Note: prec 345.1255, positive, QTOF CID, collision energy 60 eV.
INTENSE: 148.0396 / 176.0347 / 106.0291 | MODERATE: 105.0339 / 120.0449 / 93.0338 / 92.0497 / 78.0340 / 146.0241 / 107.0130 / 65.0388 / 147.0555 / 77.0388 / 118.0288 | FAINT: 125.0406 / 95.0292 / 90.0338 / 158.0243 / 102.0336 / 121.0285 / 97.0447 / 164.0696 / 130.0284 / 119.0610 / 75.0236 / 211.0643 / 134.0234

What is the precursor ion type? [M+H]+
MolecularFormula: C18H17FN2O4
Candidate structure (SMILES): CC(COc1cccc(F)c1)NC(=O)c1cccc2c1OCC(=O)N2
